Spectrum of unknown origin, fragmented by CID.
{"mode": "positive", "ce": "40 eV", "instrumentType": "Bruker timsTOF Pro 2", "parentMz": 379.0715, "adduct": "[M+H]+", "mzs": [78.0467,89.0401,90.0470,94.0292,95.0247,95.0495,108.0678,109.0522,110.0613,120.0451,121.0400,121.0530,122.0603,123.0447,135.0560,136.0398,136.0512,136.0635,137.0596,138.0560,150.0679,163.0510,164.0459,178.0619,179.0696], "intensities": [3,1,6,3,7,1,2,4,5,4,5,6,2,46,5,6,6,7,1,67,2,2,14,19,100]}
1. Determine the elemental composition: C15H14N4O6S
2. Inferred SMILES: Cc1cc(-c2nnc(NS(=O)(=O)c3ccc([N+](=O)[O-])cc3C)o2)c(C)o1
